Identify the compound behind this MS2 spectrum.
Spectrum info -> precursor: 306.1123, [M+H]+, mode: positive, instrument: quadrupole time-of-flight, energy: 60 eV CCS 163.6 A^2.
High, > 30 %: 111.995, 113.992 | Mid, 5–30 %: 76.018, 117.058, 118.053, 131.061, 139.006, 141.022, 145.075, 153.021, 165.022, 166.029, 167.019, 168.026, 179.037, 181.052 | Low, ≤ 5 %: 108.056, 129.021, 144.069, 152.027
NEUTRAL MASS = 305.1043
PRECURSOR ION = C14H17ClN5O+
FRAGMENTS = 181.052 C9H10ClN2+, 165.022 C8H6ClN2+, 153.021 C7H6ClN2+, 111.995 C5H3ClN+, 76.018 C5H2N+
FORMULA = C14H16ClN5O
RDBE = 9
GROUPS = amide, aniline nitrogen, pyridine, pyrrolidine, pyrazole, aryl chloride
SMILES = CC(=O)Nc1ccn(C2CCN(c3ccc(Cl)cn3)C2)n1
